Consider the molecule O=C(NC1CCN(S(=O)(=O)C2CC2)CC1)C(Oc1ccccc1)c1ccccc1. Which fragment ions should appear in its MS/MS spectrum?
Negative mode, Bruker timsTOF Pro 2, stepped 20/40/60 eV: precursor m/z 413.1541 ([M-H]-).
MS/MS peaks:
strong at m/z 105.002 105.035 183.081 279.118 413.156.
medium at m/z 77.040 93.035 118.065 175.124.
weak at m/z 146.097 153.071 239.087.
